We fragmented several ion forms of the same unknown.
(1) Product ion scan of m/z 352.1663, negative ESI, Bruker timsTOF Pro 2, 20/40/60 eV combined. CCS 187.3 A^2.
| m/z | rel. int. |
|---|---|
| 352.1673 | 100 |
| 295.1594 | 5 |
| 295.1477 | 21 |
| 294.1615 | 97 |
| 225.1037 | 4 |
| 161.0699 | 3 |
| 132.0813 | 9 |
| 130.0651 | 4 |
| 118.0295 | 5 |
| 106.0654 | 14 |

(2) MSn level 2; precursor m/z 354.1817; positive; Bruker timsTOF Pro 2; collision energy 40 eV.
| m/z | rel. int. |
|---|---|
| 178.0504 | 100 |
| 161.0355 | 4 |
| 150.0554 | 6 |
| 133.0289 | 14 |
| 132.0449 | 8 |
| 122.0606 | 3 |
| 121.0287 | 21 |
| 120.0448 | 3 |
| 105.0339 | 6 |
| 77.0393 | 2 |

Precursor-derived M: 353.1736 from 352.1663 as [M-H]-, 353.1744 from 354.1817 as [M+H]+.
Q: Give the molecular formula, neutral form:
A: C20H23N3O3
Q: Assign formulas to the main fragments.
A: from the [M+H]+ precursor, 178.0504 C9H8NO3+, 150.0554 C8H8NO2+, 133.0289 C8H5O2+, 132.0449 C8H6NO+, 121.0287 C7H5O2+
Q: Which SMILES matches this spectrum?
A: Cc1cccc(N2CCN(C(=O)c3cccc(OCC(N)=O)c3)CC2)c1
